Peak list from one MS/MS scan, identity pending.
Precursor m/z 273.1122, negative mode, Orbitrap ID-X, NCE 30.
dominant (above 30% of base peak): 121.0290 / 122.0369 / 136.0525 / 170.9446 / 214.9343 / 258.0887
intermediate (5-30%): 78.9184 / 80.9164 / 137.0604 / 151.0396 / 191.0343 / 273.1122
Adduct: [M-H]-
Neutral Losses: CH3 (a methyl radical) to 258.0887
Formula: C16H18O4
Class: Phenylpropanoids and polyketides / Stilbenes
Smiles: COc1cc(O)cc(CCc2ccc(OC)c(O)c2)c1
Name: Gigantol
